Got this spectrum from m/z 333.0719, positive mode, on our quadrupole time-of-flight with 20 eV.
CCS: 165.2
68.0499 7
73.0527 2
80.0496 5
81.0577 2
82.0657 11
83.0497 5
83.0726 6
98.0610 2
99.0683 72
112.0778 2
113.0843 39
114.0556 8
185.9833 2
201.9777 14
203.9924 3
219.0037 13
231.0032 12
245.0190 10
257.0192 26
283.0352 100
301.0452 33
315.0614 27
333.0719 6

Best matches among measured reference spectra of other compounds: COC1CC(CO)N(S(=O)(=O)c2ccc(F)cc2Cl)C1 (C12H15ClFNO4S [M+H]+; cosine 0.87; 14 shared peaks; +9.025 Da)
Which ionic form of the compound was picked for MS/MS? [M+H]+
Chemical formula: C13H14F2N2O4S
Can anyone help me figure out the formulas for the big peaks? 315.0614 C13H13F2N2O3S+; 301.0452 C12H11F2N2O3S+; 283.0352 C12H9F2N2O2S+; 113.0843 C6H11NO+; 99.0683 C5H9NO+
Give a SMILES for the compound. COC1CC(CO)N(S(=O)(=O)c2c(F)cc(C#N)cc2F)C1
